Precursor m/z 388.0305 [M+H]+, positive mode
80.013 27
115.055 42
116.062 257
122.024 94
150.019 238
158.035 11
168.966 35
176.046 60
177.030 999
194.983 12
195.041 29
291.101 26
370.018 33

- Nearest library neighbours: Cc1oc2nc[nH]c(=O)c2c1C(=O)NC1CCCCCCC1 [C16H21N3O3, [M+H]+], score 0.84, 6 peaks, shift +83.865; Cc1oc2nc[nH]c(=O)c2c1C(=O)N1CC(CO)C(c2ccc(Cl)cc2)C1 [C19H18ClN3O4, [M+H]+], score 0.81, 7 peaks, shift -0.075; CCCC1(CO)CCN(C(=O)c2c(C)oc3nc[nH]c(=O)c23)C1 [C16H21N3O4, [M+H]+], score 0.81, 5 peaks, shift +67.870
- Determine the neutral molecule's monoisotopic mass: 387.0219
- What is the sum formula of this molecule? C17H14BrN3O3
- Main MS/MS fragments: 177.030 C8H5N2O3+, 176.046 C8H6N3O2+, 116.062 C9H8+
- List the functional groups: amide; benzene ring; furan; pyrimidine; aryl bromide
- Proposed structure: Cc1oc2nc[nH]c(=O)c2c1C(=O)NC1CC1c1ccc(Br)cc1
- MS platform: Bruker timsTOF Pro 2
- CE: 40 eV
- CCS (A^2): 187.7
